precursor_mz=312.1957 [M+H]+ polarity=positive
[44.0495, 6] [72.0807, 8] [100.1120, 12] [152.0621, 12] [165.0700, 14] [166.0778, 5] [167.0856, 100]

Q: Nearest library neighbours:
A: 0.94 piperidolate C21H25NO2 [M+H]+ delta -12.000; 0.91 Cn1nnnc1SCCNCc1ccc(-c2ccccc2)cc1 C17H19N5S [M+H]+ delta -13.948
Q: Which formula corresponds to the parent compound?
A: C20H25NO2
Q: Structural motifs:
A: ester, tertiary amine, benzene ring
Q: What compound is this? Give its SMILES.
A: CCN(CC)CCOC(=O)C(c1ccccc1)c1ccccc1
Q: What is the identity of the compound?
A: adiphenine
Q: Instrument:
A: Orbitrap ID-X
Q: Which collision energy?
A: 60% (normalized)
